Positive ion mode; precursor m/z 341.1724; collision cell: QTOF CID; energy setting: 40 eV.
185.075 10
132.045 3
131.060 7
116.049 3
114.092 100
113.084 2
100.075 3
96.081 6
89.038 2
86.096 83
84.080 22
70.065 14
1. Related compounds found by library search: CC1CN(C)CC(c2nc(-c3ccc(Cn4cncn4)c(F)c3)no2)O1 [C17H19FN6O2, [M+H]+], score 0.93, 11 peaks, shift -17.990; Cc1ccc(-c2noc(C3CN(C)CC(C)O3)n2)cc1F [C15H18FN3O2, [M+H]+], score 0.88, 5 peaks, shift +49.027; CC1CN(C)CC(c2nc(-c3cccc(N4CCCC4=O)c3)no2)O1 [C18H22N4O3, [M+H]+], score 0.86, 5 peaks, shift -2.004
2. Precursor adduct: [M+H]+
3. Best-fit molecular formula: C17H20N6O2
4. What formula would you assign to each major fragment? 114.092 C6H12NO+, 86.096 C5H12N+, 84.080 C5H10N+
5. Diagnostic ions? 100.075 = methylene-morpholinium
6. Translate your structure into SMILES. n1cnn(Cc2ccc(-c3noc(C4CN(C)CC(C)O4)n3)cc2)c1
